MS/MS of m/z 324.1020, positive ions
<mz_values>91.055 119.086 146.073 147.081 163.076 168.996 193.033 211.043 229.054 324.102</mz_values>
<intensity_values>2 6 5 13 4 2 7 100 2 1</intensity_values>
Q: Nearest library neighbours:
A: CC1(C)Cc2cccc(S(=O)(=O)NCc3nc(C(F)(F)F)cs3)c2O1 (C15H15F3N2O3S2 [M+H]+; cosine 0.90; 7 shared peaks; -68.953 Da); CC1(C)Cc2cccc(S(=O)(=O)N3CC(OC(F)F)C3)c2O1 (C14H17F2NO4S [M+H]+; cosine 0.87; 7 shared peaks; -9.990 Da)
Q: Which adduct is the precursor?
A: [M+H]+
Q: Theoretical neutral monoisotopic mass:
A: 323.0940
Q: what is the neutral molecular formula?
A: C14H17N3O4S
Q: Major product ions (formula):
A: 211.043 C10H11O3S+; 193.033 C10H9O2S+; 147.081 C10H11O+
Q: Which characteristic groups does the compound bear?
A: sulfonamide; benzene ring
Q: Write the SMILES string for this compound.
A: CCc1nc(NS(=O)(=O)c2cccc3c2OC(C)(C)C3)no1
Q: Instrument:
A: Bruker timsTOF Pro 2
Q: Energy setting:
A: 20 eV
Q: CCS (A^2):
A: 168.9
